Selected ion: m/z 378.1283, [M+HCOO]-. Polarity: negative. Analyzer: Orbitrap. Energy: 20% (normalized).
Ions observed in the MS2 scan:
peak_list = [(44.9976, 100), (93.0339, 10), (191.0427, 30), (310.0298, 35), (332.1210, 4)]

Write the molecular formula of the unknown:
C14H18F3N3O3
Rings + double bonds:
6
Identify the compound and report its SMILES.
FC(F)(F)c1ccc(=O)n(C(C)C(=O)NCC2CCOCC2)n1
